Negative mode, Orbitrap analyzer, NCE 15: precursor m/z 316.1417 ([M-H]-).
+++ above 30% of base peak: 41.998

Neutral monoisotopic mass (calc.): 317.1488. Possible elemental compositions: C14H27Cl2F2N (+0.4 ppm), C15H19N5O3 (+0.6 ppm), C9H20N9O2P (+3.8 ppm); 17 CHNOPSFCl formulas within 5 ppm. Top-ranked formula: C15H19N5O3. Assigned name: 3-[2-(MORPHOLIN-4-YL)PYRIDIN-4-YL]-N-(PROPAN-2-YL)-1,2,4-OXADIAZOLE-5-CARBOXAMIDE. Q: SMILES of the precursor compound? CC(C)NC(=O)c1nc(-c2ccnc(N3CCOCC3)c2)no1.
